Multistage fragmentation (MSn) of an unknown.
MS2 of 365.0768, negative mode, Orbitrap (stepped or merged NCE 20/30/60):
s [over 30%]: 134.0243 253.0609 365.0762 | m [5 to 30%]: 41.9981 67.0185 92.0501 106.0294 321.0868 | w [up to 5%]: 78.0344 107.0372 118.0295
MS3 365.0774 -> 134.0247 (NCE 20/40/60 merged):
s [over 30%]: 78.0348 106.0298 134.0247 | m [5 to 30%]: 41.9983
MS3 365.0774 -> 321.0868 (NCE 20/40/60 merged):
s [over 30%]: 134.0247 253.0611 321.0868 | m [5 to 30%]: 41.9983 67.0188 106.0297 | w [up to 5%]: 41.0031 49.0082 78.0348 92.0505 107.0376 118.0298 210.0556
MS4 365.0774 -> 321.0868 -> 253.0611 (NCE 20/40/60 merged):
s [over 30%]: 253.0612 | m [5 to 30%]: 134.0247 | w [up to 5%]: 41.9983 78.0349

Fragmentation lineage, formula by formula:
C19H13N2O6- -(C12H9NO4)-> C7H4NO2-
C19H13N2O6- -(CO2)-> C18H13N2O4- -(C4H4O)-> C14H9N2O3-
1. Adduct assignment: [M-H]-
2. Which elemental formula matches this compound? C19H14N2O6
3. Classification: Benzenoids > Benzene and substituted derivatives > Anilides
4. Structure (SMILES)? O=C(Nc1ccc(O)c(C(=O)O)c1)c1cccc(NC(=O)c2ccco2)c1
